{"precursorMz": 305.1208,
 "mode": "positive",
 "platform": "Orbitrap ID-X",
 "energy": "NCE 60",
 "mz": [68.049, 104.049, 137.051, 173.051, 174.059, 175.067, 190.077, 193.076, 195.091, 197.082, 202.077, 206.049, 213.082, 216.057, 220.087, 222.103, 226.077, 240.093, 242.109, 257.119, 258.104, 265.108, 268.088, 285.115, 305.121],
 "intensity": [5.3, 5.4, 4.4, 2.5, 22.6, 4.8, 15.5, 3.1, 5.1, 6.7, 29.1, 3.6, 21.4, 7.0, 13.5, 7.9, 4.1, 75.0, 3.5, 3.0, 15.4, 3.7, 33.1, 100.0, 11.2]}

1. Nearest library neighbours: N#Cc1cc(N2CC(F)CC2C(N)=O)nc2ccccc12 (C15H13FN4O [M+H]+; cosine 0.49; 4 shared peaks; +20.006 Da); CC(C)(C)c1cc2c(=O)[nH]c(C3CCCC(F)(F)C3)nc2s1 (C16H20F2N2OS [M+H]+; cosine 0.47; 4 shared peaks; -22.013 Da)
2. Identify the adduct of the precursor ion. [M+H]+
3. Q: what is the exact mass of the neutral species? 304.1136
4. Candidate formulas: C15H14F2N4O (-0.1 ppm), C14H21FO4S (-3.1 ppm), C18H13FN4 (+3.6 ppm); 24 CHNOPSFCl formulas within 5 ppm
5. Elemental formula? C15H14F2N4O
6. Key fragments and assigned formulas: 285.115 C15H14FN4O+; 268.088 C15H11FN3O+; 240.093 C14H11FN3+; 202.077 C11H9FN3+; 174.059 C10H7FN2+
7. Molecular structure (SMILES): Fc1c(-c2ccccc2)ncnc1N1CCC(F)(C(N)=O)C1
